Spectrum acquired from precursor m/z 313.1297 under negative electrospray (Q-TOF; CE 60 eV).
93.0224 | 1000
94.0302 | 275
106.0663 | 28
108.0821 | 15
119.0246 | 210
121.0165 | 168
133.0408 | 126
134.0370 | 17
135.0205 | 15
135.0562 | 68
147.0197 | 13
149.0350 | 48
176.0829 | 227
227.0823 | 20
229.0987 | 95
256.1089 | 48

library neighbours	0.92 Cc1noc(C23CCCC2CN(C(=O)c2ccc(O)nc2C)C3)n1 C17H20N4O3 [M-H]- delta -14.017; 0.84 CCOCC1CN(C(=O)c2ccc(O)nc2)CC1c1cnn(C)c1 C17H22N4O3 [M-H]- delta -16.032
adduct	[M-H]-
candidate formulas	C16H18N4O3 (-2.9 ppm), C16H23FO3S (+5.7 ppm), C10H24Cl2N6O (-6.0 ppm); 42 CHNOPSFCl formulas within 10 ppm
formula	C16H18N4O3
smiles	Cc1noc(C23CCCC2CN(C(=O)c2ccc(O)nc2)C3)n1
name	5-[(3aR,6aR)-3a-(3-methyl-1,2,4-oxadiazol-5-yl)-octahydrocyclopenta[c]pyrrole-2-carbonyl]pyridin-2-ol
